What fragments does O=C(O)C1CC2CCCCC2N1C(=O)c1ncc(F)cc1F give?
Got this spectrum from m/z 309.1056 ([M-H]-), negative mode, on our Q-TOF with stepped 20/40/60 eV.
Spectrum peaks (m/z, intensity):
* 245.110 (1.00) <C14H14FN2O->
* 163.031 (0.87) <C8H4FN2O->
* 217.114 (0.08) <C13H14FN2->
* 289.100 (0.07) <C15H14FN2O3->
* 96.025 (0.04) <C5H3FN->
* 215.100 (0.03)
* 265.101 (0.02) <C13H14FN2O3->
CCS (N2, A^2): 250.1
